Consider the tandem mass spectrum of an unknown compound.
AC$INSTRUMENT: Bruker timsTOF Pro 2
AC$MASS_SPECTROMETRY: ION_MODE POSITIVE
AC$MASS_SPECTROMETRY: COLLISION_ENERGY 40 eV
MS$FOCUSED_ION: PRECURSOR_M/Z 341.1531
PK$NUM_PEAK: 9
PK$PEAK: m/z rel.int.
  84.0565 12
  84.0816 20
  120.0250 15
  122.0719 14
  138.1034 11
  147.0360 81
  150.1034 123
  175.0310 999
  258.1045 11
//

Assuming [M+H]+, subtracting the adduct gives 341.1531 - 1.0073 = 340.1458 Da for the neutral.
Elemental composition C17H17FN6O (+3.0 ppm, RDBE 12), picked from 57 formulas within 10 ppm.
Here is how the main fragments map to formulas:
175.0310 C9H4FN2O+, loss of C8H14N4
147.0360 C8H4FN2+, loss of C9H14N4O
Q: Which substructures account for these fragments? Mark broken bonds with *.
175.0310 *C(=O)c1cc2nccnc2cc1F
147.0360 *c1cc2nccnc2cc1F
Hit: 6-fluoro-7-[2-(5-methyl-1H-1,2,4-triazol-3-yl)piperidine-1-carbonyl]quinoxaline, C17H17FN6O, Cc1nc(C2CCCCN2C(=O)c2cc3nccnc3cc2F)n[nH]1
